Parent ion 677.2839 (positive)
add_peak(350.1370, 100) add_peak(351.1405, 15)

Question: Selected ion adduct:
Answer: [2M+Na]+
Question: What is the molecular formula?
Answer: C19H21NO4
Question: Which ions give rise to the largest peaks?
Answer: 350.1370 C19H21NNaO4+
Question: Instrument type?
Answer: Bruker timsTOF Pro 2
Question: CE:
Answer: 20 eV
Question: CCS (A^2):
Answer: 269.6
